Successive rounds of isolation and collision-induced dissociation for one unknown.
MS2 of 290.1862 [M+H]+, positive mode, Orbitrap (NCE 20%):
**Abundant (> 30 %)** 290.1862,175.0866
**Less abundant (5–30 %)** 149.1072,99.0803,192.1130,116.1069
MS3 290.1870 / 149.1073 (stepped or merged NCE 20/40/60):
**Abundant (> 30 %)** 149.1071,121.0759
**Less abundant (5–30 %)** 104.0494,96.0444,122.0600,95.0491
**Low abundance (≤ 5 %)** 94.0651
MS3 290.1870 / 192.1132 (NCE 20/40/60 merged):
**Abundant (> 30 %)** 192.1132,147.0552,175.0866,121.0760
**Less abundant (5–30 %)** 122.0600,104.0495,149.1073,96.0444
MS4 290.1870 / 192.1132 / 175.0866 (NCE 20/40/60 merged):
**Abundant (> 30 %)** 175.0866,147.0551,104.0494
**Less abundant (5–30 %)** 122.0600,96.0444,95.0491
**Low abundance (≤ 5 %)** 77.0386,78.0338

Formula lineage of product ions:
C16H24N3O2+, minus C7H11NO2 gives C9H13N2+
C16H24N3O2+, minus C6H10O gives C10H14N3O+, minus H3N gives C10H11N2O+
Formula	C16H23N3O2
Smiles	CC1OCCC1(C)NC(=O)Nc1ccc(C2CCC2)cn1
